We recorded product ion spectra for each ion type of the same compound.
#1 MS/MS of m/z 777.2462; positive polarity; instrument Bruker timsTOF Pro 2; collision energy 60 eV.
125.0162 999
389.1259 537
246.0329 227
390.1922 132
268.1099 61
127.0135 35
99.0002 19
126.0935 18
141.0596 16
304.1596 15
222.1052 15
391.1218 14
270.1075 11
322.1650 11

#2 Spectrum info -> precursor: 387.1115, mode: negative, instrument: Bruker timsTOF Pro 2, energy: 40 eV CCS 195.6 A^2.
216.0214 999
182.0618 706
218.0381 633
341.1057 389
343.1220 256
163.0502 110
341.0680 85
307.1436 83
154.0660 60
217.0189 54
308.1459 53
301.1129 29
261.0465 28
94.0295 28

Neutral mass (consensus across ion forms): 388.1195 from 777.2462 as [2M+H]+, 388.1188 from 387.1115 as [M-H]-
Chemical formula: C20H21ClN2O4. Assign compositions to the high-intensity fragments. from the [2M+H]+ precursor, 389.1259 C20H22ClN2O4+, 125.0162 C7H6Cl+. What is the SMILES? CC1CCC(C(=O)O)CN1C(=O)c1ccc(=O)n(Cc2ccccc2Cl)c1.
